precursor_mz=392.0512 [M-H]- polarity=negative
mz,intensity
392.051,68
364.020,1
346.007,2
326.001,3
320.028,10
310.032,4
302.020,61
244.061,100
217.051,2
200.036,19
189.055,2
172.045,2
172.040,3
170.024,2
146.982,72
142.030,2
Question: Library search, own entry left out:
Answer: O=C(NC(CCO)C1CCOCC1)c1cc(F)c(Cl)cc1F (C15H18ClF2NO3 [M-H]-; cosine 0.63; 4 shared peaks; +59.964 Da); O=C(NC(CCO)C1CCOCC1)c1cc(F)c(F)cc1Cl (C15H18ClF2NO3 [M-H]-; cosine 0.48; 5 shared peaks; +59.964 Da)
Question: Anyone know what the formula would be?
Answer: C19H14ClF2NO4
Question: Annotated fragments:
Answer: 310.032 C17H6F2NO3-; 302.020 C16H7ClF2NO-; 244.061 C13H10NO4-; 200.036 C11H6NO3-; 172.040 C10H6NO2-; 146.982 C6H2ClF2-
Question: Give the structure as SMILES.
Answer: CCOC(=O)c1oc2ccccc2c1CNC(=O)c1cc(F)c(F)cc1Cl
Question: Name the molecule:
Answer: ethyl 3-{[(2-chloro-4,5-difluorophenyl)formamido]methyl}-1-benzofuran-2-carboxylate
Question: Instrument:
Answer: Bruker timsTOF Pro 2
Question: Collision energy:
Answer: 20 eV
Question: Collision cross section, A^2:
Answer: 188.2
